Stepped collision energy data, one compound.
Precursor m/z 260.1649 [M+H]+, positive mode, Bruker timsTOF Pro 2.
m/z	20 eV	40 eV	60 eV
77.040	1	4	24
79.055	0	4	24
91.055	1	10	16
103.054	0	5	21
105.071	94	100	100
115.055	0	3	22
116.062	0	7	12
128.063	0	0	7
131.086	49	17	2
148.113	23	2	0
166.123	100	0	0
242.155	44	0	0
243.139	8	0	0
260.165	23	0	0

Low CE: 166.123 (C10H16NO+) most intense. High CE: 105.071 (C8H9+) most intense.
- Which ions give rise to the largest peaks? 242.155 C16H20NO+, 166.123 C10H16NO+, 148.113 C10H14N+, 131.086 C10H11+, 116.062 C9H8+, 115.055 C9H7+, 105.071 C8H9+, 103.054 C8H7+
- What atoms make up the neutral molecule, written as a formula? C16H21NO2
- Output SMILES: N(C(=O)C1CC=CC1)C(CO)Cc1ccc(C)cc1
